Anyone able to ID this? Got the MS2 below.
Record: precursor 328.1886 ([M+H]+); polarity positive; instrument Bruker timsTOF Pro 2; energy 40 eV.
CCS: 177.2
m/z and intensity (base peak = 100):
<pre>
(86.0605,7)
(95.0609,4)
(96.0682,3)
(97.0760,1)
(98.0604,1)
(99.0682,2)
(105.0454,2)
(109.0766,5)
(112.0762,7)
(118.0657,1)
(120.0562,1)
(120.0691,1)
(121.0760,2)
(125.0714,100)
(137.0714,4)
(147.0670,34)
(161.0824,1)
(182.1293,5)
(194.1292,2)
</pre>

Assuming [M+H]+, subtracting the adduct gives 328.1886 - 1.0073 = 327.1813 Da for the neutral.
Got 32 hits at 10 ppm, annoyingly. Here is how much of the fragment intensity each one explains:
C16H21N7O +1.7 ppm, 100%
C13H22FN7O2 -1.8 ppm, 100%
C14H26N5O2P -3.3 ppm, 100%
C15H25N3O5 +5.8 ppm, 100%
C13H25N7OS -8.6 ppm, 100%
Fragment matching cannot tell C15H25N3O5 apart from C16H21N7O; the correct formula is C16H21N7O (+1.7 ppm, RDBE 10).
Explaining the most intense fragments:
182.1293 C9H16N3O+, loss of C7H6N4
147.0670 C7H7N4+, loss of C9H15N3O
125.0714 C6H9N2O+, loss of C10H13N5
112.0762 C6H10NO+, loss of C10H12N6
86.0605 C4H8NO+, loss of C12H14N6
Structural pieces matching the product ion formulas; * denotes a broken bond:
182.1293 *C1OCCN(C)C1c1ccnn1C
147.0670 *CNc1nc(C)cc(C#N)n1
125.0714 *NCC1OCCN(C)C1*
112.0762 *CC1OCCN(C)C1*
Output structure Cc1cc(C#N)nc(NCC2OCCN(C)C2c2ccnn2C)n1, formula C16H21N7O.
